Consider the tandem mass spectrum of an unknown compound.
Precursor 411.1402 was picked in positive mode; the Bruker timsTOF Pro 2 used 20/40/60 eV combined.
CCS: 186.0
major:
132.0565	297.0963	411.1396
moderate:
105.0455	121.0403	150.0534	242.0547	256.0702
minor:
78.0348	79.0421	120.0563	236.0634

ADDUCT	[M+H]+
FORMULA	C17H17F3N6O3
SMILES	n1c(COC)noc1CN1CCC(c2nc(-c3ccncc3)no2)(C(F)(F)F)C1
